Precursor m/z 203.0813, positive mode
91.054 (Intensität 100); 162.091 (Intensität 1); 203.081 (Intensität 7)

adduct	[M+H-H2O]+
neutral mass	220.0848
formula	C11H12N2O3
precursor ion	C11H11N2O2+
smiles	O=C(O)C1CC(=O)N(Cc2cccnc2)C1
instrument	Orbitrap ID-X
collision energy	15% (normalized)
